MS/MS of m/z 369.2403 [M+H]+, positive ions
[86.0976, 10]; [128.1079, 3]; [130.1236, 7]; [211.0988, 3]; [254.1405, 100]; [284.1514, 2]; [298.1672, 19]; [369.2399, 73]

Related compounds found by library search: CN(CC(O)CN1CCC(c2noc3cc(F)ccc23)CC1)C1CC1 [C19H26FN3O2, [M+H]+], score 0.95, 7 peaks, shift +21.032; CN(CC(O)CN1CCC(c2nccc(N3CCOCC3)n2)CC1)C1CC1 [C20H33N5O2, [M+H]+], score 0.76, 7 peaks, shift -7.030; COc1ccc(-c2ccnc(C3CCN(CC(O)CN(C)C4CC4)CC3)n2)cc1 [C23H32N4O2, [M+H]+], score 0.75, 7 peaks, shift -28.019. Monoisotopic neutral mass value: 368.2325. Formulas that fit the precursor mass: C18H37ClO5 (+0.2 ppm), C20H28N6O (+1.5 ppm), C22H34F2S (-5.2 ppm), C17H38ClN2O2P (-7.9 ppm), C21H33FO4 (-8.9 ppm); 36 CHNOPSFCl formulas within 10 ppm. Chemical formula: C20H28N6O. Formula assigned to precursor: C20H29N6O+. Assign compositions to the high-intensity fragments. 298.1672 C16H20N5O+, 254.1405 C14H16N5+, 86.0976 C5H12N+. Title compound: 1-(4-{[4,5'-bipyrimidin]-2-yl}piperidin-1-yl)-3-[cyclopropyl(methyl)amino]propan-2-ol. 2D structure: CN(CC(O)CN1CCC(c2nccc(-c3cncnc3)n2)CC1)C1CC1. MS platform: Bruker timsTOF Pro 2. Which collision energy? 20 eV. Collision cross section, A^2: 194.2.
